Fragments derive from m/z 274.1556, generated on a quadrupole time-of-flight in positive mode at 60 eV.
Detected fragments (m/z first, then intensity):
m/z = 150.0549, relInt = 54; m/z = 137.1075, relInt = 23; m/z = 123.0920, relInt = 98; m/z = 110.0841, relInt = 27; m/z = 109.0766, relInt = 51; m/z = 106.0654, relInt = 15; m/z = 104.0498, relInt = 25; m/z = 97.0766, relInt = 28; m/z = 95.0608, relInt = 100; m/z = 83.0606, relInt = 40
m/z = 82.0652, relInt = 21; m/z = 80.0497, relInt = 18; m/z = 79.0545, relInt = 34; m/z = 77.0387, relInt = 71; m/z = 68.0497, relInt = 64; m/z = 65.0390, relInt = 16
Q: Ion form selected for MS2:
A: [M+H]+
Q: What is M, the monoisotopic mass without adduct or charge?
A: 273.1477
Q: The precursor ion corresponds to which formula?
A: C15H20N3O2+
Q: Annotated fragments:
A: 123.0920 C7H11N2+; 95.0608 C5H7N2+; 77.0387 C6H5+
Q: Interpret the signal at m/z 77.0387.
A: C6H5+
Q: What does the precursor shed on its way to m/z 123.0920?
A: C8H9NO2
Q: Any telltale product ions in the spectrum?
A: 77.0387 = phenyl
Q: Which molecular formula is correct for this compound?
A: C15H19N3O2
Q: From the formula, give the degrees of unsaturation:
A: 8
Q: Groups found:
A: carboxylic acid; aniline nitrogen; benzene ring; pyrazole
Q: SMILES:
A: Cn1cc(CNc2ccc(C(=O)O)cc2)c(C(C)C)n1
